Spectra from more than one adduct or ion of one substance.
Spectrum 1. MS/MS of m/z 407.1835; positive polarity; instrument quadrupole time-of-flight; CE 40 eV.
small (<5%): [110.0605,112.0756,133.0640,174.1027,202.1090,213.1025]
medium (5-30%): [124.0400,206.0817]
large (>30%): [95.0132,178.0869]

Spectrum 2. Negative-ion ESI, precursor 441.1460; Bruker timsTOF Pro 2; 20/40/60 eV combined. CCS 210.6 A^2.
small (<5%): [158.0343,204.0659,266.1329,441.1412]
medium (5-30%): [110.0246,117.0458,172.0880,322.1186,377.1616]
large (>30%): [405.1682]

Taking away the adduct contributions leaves 406.1762 from 407.1835 as [M+H]+, 406.1766 from 441.1460 as [M+Cl]-.
Question: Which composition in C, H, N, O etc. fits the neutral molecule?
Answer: C21H22N6O3
Question: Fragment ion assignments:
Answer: from the [M+H]+ precursor, 206.0817 C11H12NO3+, 178.0869 C10H12NO2+, 124.0400 C6H6NO2+, 95.0132 C5H3O2+
Question: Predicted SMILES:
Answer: O=C(Nc1cccc(-c2nnnn2C2CC2)c1)C1CCN(C(=O)c2ccco2)CC1
